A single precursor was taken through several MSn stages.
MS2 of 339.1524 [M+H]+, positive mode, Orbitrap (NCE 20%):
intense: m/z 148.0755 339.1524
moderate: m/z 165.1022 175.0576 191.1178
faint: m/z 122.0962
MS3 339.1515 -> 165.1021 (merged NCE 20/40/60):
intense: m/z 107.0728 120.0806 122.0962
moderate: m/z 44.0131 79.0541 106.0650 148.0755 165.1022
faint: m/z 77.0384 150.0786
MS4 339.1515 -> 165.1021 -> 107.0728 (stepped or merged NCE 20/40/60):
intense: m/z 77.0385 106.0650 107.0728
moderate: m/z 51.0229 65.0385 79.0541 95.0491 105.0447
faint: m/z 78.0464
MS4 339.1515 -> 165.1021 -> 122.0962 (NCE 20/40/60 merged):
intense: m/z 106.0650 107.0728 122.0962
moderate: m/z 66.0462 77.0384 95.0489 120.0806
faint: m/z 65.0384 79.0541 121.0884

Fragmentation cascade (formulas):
C20H23N2OS+ -(C11H10S)-> C9H13N2O+ -(C2H4NO)-> C7H9N+
C20H23N2OS+ -(C11H10S)-> C9H13N2O+ -(CHNO)-> C8H12N+
1. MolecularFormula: C20H22N2OS
2. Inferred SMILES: CC(Cc1csc2ccccc12)NC(=O)c1cccc(N(C)C)c1
